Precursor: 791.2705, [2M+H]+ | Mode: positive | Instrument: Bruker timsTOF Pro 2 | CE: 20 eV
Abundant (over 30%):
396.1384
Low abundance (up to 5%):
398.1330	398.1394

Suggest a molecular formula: C21H21N3O3S.
